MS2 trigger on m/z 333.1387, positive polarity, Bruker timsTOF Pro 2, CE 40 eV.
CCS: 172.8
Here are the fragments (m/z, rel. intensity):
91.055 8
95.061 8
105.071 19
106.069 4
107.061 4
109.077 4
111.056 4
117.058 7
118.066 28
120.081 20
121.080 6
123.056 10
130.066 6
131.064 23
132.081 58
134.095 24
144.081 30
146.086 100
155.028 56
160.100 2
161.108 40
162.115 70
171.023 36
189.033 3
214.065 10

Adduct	[M+H]+
Formula	C16H20N4O2S
Smiles	CN1CCN(S(=O)(=O)c2cnc3n2CCC3)Cc2ccccc21
Name	1-methyl-4-{5H,6H,7H-pyrrolo[1,2-a]imidazole-3-sulfonyl}-2,3,4,5-tetrahydro-1H-1,4-benzodiazepine
